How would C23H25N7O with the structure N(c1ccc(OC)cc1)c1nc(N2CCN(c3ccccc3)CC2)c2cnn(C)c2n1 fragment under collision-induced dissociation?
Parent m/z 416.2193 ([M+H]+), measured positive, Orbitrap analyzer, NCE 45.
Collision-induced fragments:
(104.049, 34) | (120.080, 77) | (146.096, 76) | (254.103, 51) | (282.123, 103) | (297.146, 1000) | (323.162, 159) | (416.220, 55)
